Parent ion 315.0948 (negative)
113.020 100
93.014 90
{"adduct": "[M-H]-", "candidate_formulas": "C17H14F2N2O2 (-0.8 ppm), C9H18F2N4O4S (+1.2 ppm), C12H15ClF2N6 (+1.9 ppm), C13H26Cl2O2S (-3.1 ppm); 34 CHNOPSFCl formulas within 5 ppm", "formula": "C17H14F2N2O2", "precursor_ion": "C17H13F2N2O2-", "smiles": "CC(=O)N1CCc2ccc(NC(=O)c3c(F)cccc3F)cc21", "instrument": "Orbitrap ID-X", "collision_energy": "NCE 60%"}
